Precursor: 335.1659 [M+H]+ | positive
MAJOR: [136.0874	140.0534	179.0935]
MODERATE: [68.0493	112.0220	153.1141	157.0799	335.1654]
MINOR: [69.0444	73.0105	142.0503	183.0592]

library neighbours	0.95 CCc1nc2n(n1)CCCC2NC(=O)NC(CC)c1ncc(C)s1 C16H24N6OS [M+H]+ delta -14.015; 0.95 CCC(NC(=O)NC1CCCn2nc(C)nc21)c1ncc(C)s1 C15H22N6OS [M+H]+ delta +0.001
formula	C15H22N6OS
fragments	179.0935 C8H11N4O+, 157.0799 C7H13N2S+, 153.1141 C7H13N4+, 140.0534 C7H10NS+, 136.0874 C7H10N3+
smiles	CCC(NC(=O)NC1CCCn2nc(C)nc21)c1nc(C)cs1
instrument	Bruker timsTOF Pro 2
collision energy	stepped 20/40/60 eV
ccs	178.7
